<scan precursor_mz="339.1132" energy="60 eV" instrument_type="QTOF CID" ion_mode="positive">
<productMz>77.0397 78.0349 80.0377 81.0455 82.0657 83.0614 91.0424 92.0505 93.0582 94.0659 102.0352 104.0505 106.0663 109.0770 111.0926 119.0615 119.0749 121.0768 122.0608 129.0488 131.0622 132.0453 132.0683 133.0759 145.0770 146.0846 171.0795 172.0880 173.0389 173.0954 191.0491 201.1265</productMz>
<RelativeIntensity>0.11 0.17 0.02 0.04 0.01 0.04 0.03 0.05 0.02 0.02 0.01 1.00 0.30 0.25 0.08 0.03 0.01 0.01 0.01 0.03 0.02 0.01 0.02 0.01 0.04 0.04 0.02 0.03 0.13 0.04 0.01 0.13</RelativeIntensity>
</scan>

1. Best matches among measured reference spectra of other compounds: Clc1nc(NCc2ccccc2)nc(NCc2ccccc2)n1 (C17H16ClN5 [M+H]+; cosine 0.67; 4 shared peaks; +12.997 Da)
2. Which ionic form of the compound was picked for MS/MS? [M+H]+
3. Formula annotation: C14H18N4O4S
4. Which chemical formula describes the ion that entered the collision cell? C14H19N4O4S+
5. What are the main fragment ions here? 109.0770 C6H9N2+; 106.0663 C7H8N+; 104.0505 C7H6N+
6. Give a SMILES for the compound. CCn1cc(S(=O)(=O)NCCc2cccc(C(=O)O)n2)nc1C
7. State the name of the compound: 6-[2-(1-ethyl-2-methyl-1H-imidazole-4-sulfonamido)ethyl]pyridine-2-carboxylic acid
